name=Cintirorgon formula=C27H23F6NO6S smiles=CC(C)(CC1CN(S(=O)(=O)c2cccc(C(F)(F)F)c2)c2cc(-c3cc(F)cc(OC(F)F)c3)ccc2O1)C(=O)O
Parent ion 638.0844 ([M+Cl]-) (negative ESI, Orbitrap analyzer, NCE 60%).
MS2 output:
Big peaks at m/z 145.027 [C7H4F3-] / 208.989 [C7H4F3O2S-].
Mid-size peaks at m/z 161.022 [C7H4F3O-] / 189.017.
